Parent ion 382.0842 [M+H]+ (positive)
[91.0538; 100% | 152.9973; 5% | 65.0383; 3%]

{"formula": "C21H16ClNO4", "fragments": "91.0538 C7H7+", "diagnostic_ions": "91.0538 = benzyl/tropylium", "smiles": "O=C(Nc1ccc(Cl)c(C(=O)O)c1)c1ccc(OCc2ccccc2)cc1", "instrument": "Orbitrap ID-X", "collision_energy": "NCE 60%"}
